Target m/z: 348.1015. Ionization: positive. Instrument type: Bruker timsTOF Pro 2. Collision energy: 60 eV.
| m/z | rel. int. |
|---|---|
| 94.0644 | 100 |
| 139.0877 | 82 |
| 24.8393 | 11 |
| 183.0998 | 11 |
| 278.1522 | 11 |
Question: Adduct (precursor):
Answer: [M+H-NH3]+
Question: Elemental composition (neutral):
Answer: C16H20N4O4S
Question: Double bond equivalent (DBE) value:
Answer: 9
Question: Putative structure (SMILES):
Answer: Cn1cc(C2OCCCC2NS(=O)(=O)c2cccc(C(N)=O)c2)cn1
